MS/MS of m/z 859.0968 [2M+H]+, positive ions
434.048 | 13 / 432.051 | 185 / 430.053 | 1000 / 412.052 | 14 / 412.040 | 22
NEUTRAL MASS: 429.0453
FORMULA: C19H15N3O5S2
FRAGMENTS: 430.053 C19H16N3O5S2+
INSTRUMENT: Bruker timsTOF Pro 2
COLLISION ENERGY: 40 eV
CCS: 271.8
